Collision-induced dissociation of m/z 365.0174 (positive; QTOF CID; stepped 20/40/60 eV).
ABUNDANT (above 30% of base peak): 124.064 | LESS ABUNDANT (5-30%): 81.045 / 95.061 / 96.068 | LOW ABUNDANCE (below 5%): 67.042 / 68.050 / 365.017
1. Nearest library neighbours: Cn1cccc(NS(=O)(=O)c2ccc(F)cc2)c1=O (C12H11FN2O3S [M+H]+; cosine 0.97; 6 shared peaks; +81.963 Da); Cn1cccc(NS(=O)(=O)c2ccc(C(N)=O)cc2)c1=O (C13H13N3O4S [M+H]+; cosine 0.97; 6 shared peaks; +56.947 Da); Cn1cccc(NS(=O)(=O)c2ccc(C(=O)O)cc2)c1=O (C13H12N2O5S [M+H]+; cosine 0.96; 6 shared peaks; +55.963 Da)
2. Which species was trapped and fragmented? [M+H]+
3. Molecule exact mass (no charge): 364.0096
4. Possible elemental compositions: C13H11ClF2N2O4S (+1.4 ppm), C11H13ClF4N2OS2 (+2.0 ppm), C11H16ClF2O5PS (-3.1 ppm); 175 CHNOPSFCl formulas within 10 ppm
5. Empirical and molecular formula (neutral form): C13H11ClF2N2O4S
6. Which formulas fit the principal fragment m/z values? 124.064 C6H8N2O+, 96.068 C5H8N2+, 95.061 C5H7N2+, 81.045 C4H5N2+
7. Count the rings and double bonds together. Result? 8
8. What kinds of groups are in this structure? sulfonamide, benzene ring, pyridine, aryl chloride
9. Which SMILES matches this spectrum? Cn1cccc(NS(=O)(=O)c2ccc(OC(F)F)c(Cl)c2)c1=O
